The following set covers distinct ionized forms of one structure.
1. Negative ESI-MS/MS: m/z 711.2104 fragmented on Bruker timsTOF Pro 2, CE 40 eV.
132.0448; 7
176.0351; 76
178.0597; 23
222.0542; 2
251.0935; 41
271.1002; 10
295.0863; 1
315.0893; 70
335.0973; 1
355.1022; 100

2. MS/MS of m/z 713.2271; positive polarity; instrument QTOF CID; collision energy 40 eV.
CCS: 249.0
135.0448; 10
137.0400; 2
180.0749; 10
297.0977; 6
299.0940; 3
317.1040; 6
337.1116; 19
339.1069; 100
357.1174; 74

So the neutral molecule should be 356.1088 from 711.2104 as [2M-H]-; 356.1099 from 713.2271 as [2M+H]+.
formula: C15H15F3N4O3
fragments: from the [2M+H]+ precursor, 357.1174 C15H16F3N4O3+, 339.1069 C15H14F3N4O2+, 180.0749 C6H9F3N3+
smiles: CCn1ncc(NC(=O)NCc2cccc(C(=O)O)c2)c1C(F)(F)F
